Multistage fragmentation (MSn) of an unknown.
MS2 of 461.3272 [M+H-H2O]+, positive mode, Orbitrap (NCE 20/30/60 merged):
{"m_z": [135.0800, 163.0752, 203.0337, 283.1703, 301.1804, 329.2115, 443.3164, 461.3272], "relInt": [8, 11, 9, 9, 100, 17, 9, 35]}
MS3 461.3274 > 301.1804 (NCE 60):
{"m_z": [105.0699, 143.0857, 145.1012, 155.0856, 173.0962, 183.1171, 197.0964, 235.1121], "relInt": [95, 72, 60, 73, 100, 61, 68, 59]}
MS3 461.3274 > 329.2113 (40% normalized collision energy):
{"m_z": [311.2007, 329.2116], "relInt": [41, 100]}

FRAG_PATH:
C28H45O5+ -(C9H20O2)-> C19H25O3+
C28H45O5+ -(C7H16O2)-> C21H29O3+
Formula	C28H46O6
Smiles	CC(C)C(C)CC(O)C(C)(O)C1CCC2(O)C3=CC(=O)C4CC(O)C(O)CC4(C)C3CCC12C
Reported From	Polyporus umbellatus
